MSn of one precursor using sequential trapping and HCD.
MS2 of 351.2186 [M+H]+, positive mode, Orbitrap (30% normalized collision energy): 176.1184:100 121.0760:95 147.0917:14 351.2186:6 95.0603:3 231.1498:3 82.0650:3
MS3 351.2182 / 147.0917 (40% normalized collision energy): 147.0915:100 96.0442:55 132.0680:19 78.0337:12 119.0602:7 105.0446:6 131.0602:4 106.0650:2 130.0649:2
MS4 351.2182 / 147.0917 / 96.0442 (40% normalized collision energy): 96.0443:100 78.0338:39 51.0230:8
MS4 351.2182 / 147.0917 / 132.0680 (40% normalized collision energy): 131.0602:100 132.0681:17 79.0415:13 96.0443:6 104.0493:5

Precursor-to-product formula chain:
C21H27N4O+, minus C12H16N2O gives C9H11N2+, minus CH3 gives C8H8N2+
Question: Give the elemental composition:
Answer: C21H26N4O
Question: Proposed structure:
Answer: O=C(CN1CCN(c2ccccn2)CC1)N1CC(Cc2ccccc2)C1
